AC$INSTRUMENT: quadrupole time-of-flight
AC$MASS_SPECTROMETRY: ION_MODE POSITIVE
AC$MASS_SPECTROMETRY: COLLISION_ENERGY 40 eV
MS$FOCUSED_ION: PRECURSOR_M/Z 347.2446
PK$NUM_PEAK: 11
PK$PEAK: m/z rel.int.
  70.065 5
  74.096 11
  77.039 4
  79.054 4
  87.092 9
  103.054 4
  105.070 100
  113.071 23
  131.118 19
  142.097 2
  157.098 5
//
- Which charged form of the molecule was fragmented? [M+H]+
- From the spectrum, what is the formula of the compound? C19H30N4O2
- What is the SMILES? CCN(CC)C(=O)CNC(=O)NC1CCN(C(C)c2ccccc2)C1
